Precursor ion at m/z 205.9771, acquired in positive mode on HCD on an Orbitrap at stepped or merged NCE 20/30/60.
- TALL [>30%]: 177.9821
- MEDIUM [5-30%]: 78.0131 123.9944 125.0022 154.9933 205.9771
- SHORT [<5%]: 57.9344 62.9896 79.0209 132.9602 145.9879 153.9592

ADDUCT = [M+H]+
FORMULA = C7H5Cl2NO2
GROUPS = carboxylic acid, pyridine, aryl chloride
SMILES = O=C(O)Cc1ncc(Cl)cc1Cl
